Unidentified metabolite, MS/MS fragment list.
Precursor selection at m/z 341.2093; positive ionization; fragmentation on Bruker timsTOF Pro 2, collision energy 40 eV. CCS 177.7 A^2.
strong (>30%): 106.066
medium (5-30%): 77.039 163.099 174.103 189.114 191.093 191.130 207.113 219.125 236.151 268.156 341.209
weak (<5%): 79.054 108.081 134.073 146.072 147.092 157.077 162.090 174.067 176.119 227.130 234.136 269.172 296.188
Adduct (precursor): [M+H]+. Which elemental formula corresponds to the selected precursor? C18H25N6O+. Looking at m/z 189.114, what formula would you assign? C10H13N4+. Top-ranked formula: C18H24N6O. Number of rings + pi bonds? 10. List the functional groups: amide, secondary amine, pyridine, pyrrolidine, pyrimidine. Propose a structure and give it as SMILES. Cc1ccc(CNC2CCN(c3nc(C(N)=O)nc(C)c3C)C2)cn1. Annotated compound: 4,5-dimethyl-6-[(3R)-3-{[(6-methylpyridin-3-yl)methyl]amino}pyrrolidin-1-yl]pyrimidine-2-carboxamide.
